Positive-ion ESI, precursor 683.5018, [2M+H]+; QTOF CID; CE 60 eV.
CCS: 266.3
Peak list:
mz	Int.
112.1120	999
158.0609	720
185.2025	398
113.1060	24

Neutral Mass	341.2467
Formula	C21H31N3O
Fragments	185.2025 C11H25N2+; 158.0609 C10H8NO+; 112.1120 C7H14N+
Smiles	CC(C)CN(Cc1c[nH]c(=O)c2ccccc12)CC1CCN(C)CC1
